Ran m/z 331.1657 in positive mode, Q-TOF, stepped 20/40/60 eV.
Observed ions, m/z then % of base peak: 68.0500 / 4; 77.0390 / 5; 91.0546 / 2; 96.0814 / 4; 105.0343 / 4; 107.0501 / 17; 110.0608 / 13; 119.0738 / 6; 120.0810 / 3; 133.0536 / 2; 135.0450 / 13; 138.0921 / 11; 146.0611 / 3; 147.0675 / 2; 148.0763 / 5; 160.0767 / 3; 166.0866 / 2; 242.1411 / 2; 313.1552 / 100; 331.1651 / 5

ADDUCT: [M+H]+
NEUTRAL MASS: 330.1580
NEUTRAL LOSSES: H2O (water) to 313.1552
FORMULA: C18H22N2O4
SMILES: Cc1noc(C)c1CC(C)C(=O)N(C)Cc1ccc(C(=O)O)cc1
NAME: 4-({2-[(3,5-dimethyl-1,2-oxazol-4-yl)methyl]-N-methylpropanamido}methyl)benzoic acid
